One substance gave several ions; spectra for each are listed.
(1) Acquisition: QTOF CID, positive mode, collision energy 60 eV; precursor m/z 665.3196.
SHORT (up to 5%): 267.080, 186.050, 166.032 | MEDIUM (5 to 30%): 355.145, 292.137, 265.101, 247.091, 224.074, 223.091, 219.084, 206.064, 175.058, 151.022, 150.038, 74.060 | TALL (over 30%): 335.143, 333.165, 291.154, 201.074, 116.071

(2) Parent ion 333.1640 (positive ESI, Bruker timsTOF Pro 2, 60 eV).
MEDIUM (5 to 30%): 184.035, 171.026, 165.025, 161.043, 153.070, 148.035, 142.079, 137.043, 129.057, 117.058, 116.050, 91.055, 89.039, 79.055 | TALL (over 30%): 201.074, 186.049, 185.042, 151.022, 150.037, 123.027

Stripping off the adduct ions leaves 332.1562 from 665.3196 as [2M+H]+; 332.1567 from 333.1640 as [M+H]+.
formula: C18H24N2O2S
fragments: from the [2M+H]+ precursor, 291.154 C16H23N2OS+; 247.091 C13H15N2OS+; 206.064 C11H12NOS+; 201.074 C13H13S+; 151.022 C8H7OS+
smiles: CC(=O)N1CC(NC(=O)c2cc(C)ccc2SC2CCCC2)C1
